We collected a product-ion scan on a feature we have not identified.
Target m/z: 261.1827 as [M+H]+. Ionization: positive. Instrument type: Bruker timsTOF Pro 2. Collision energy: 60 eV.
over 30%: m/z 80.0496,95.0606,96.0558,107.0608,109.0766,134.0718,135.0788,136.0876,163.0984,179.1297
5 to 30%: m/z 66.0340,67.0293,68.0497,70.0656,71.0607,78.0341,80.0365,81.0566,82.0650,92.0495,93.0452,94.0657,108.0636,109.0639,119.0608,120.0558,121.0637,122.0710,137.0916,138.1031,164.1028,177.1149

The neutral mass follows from [M+H]+ as 261.1827 - 1.0073 = 260.1754 Da.
Of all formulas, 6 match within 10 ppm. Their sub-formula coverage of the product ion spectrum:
C13H20N6 +1.8 ppm, 93%
C10H21FN6O -2.6 ppm, 47%
C12H25ClN4 -5.2 ppm, 5%
C12H24N2O4 +7.0 ppm, 5%
C13H20N6 explains the most fragment signal, so it is taken as the formula (+1.8 ppm, 7 rings plus double bonds).
Annotated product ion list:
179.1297 C9H15N4+, loss of C4H6N2
163.0984 C8H11N4+, loss of C5H10N2
136.0876 C7H10N3+, loss of C6H11N3
109.0766 C6H9N2+, loss of C7H12N4
107.0608 C6H7N2+, loss of C7H14N4
95.0606 C5H7N2+, loss of C8H14N4
80.0496 C5H6N+, loss of C8H15N5
These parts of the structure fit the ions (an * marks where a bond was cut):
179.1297 *CCNc1nc(C)cc(N(C)C)n1
163.0984 *CNc1nc(C)cc(N(C)C)n1
136.0876 *c1nc(C)cc(N(C)C)n1
109.0766 *CCn1cc(C)cn1
Solution: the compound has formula C13H20N6 and SMILES Cc1cnn(CCNc2nc(C)cc(N(C)C)n2)c1.
